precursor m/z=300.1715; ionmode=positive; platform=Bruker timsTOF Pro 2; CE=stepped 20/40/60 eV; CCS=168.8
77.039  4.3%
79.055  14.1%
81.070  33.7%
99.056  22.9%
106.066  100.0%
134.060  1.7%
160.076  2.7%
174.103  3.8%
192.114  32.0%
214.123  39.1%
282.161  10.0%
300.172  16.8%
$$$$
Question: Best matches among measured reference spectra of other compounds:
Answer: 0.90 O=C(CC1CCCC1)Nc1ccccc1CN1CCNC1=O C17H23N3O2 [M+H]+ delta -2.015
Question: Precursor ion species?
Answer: [M+H]+
Question: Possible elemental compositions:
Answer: C14H22FN3O3 (-1.0 ppm), C17H21N3O2 (+2.8 ppm), C11H23F2N3O4 (-4.8 ppm), C12H22ClN7 (+5.7 ppm); 21 CHNOPSFCl formulas within 10 ppm
Question: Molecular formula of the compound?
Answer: C17H21N3O2
Question: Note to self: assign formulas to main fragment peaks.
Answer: 214.123 C14H16NO+, 106.066 C7H8N+, 81.070 C6H9+
Question: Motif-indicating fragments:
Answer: 77.039 = phenyl
Question: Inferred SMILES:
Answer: c1(CN2CCNC2=O)ccccc1NC(=O)C1CC=CCC1
